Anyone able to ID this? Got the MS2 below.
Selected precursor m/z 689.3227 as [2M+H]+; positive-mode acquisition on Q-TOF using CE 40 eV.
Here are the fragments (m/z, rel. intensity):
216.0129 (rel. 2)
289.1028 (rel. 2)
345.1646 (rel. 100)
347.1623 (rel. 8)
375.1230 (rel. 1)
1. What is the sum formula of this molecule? C16H25FN2O3S
2. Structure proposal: CC(C)CN(CC(C)C)C(=O)c1ccc(F)c(NS(C)(=O)=O)c1
3. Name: 4-fluoro-3-methanesulfonamido-N,N-bis(2-methylpropyl)benzamide
